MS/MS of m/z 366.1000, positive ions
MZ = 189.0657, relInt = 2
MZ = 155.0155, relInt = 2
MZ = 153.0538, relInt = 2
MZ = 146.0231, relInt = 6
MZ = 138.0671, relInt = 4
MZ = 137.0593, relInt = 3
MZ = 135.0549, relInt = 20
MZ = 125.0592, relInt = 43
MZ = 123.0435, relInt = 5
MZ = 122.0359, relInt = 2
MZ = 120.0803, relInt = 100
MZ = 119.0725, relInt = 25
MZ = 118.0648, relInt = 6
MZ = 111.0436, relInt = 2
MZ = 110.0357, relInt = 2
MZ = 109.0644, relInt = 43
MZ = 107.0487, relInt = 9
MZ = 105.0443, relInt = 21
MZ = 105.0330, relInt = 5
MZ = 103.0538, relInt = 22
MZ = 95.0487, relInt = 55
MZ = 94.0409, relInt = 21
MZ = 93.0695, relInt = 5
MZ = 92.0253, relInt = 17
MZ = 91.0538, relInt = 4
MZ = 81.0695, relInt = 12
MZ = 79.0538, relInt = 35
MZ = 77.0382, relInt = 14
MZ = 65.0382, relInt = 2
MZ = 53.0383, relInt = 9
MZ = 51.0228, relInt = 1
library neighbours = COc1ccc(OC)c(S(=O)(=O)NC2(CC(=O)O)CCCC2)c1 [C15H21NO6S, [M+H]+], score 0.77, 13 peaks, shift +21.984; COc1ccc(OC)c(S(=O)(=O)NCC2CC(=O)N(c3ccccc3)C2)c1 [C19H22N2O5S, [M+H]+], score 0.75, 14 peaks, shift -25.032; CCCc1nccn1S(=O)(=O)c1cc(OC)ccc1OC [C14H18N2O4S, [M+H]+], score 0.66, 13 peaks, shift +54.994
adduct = [M+H]+
formula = C17H19NO6S
fragments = 125.0592 C7H9O2+, 120.0803 C8H10N+, 119.0725 C8H9N+, 109.0644 C7H9O+, 103.0538 C8H7+, 95.0487 C6H7O+, 94.0409 C6H6O+, 79.0538 C6H7+
smiles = COc1ccc(OC)c(S(=O)(=O)NC(Cc2ccccc2)C(=O)O)c1
instrument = Orbitrap ID-X
collision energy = 60% (normalized)
